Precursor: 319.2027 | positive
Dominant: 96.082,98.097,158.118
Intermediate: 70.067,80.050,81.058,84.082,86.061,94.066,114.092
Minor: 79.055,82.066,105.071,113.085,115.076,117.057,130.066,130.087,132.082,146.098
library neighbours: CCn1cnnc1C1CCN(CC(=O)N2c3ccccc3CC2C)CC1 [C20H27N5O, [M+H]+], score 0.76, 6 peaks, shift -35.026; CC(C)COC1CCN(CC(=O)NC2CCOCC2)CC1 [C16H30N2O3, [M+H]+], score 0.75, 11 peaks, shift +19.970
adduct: [M+H]+
formula: C18H26N2O3
precursor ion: C18H27N2O3+
fragments: 158.118 C8H16NO2+, 98.097 C6H12N+, 96.082 C6H10N+
smiles: O=C(CN1CCCC(OCCO)C1)N1CCc2ccccc2C1
name: 2-[3-(2-hydroxyethoxy)piperidin-1-yl]-1-(1,2,3,4-tetrahydroisoquinolin-2-yl)ethan-1-one
instrument: Bruker timsTOF Pro 2
collision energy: 60 eV
